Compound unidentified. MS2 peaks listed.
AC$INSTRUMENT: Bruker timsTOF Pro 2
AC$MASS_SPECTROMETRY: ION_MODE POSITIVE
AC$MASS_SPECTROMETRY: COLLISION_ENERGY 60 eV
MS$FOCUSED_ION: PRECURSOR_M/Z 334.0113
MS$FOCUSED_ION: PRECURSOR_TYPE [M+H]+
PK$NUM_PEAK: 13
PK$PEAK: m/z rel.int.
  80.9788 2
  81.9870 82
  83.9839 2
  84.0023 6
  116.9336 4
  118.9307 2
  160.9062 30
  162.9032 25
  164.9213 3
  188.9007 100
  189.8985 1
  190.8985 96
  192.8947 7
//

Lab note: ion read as [M+H]+, so M = 334.0113 - 1.0073 = 333.0040 Da.
Allowing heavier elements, C12H16BrNO3S fits at +1.8 ppm (RDBE 5).
Key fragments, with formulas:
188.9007 C5H2BrOS+, loss of C7H15NO2
160.9062 C4H2BrS+, loss of C8H15NO3
84.0023 C4H4S+, loss of C8H13BrNO3
81.9870 C4H2S+, loss of C8H15BrNO3
Structural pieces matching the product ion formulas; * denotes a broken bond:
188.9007 *C(=O)c1csc(Br)c1
160.9062 *c1csc(Br)c1
84.0023 *c1csc(*)c1
81.9870 *c1csc(*)c1
Taken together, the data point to CCC(CC)(CNC(=O)c1csc(Br)c1)C(=O)O (C12H16BrNO3S).
